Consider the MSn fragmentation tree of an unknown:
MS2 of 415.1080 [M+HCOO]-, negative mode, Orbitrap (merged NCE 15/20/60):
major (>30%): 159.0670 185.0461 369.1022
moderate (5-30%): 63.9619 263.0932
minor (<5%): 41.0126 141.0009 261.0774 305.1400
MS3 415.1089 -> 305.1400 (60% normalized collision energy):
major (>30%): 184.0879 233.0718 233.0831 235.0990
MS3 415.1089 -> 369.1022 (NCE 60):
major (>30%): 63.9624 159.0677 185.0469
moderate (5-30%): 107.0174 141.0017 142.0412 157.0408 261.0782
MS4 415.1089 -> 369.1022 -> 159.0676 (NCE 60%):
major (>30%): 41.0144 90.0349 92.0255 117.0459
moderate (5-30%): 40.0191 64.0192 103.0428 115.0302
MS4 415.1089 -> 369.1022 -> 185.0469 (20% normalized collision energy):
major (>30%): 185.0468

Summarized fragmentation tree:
C19H19N4O5S- -(CH2O2)-> C18H17N4O3S- -(C10H10O3S)-> C8H7N4-
C19H19N4O5S- -(CH2O2)-> C18H17N4O3S- -(C9H12O2S)-> C9H5N4O-
- What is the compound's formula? C18H18N4O3S
- Identify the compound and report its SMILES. CC(C)S(=O)(=O)c1ccccc1C(=O)Nc1cccc(-c2ncn[nH]2)c1
- Identify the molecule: 2-(propane-2-sulfonyl)-N-[3-(4H-1,2,4-triazol-3-yl)phenyl]benzamide
